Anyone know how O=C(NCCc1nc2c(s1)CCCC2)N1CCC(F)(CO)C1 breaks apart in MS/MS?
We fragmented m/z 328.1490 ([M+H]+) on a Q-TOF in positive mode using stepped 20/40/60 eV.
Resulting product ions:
30-100%: 209.0751 / 166.0691 | 5-30%: 328.1495 [C15H23FN3O2S+] / 211.0717 / 153.0611 [C8H11NS+] / 138.0378 / 120.0825 [C5H11FNO+] / 79.0546 | 0-5%: 168.0658 / 125.0297 [C6H7NS+] / 113.0423 / 77.0389
CCS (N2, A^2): 179.7
